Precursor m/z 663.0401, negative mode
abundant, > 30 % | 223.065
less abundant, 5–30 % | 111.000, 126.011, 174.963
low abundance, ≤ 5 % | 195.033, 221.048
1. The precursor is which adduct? [2M-H]-
2. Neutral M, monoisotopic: 332.0234
3. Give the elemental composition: C12H13ClN2O5S
4. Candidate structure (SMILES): NC(=O)C1CCCN1S(=O)(=O)c1ccc(C(=O)O)c(Cl)c1
5. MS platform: Bruker timsTOF Pro 2
6. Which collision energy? 60 eV
7. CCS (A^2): 233.0
